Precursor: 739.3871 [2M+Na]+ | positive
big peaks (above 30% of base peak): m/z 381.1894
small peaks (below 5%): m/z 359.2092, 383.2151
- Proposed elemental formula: C19H26N4O3
- Can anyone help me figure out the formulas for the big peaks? 381.1894 C19H26N4NaO3+
- Instrument: Bruker timsTOF Pro 2
- Which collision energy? stepped 20/40/60 eV
- CCS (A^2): 256.7
